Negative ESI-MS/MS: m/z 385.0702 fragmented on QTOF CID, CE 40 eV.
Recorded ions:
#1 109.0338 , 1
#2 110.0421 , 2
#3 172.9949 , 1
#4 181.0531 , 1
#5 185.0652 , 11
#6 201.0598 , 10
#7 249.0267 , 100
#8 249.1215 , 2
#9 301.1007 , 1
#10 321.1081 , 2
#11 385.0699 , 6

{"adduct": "[M-H]-", "candidate_formulas": "C16H19FN2O4S2 (+1.2 ppm), C9H8F6N10O (-3.1 ppm), C18H17F3O4S (-6.4 ppm), C21H19FO2S2 (-9.3 ppm), C13H23ClN2O5S2 (+9.8 ppm); 196 CHNOPSFCl formulas within 10 ppm", "formula": "C16H19FN2O4S2", "smiles": "CCN(CC)S(=O)(=O)c1ccc(S(=O)(=O)Nc2cccc(F)c2)cc1", "name": "N1,N1-diethyl-N4-(3-fluorophenyl)benzene-1,4-disulfonamide"}
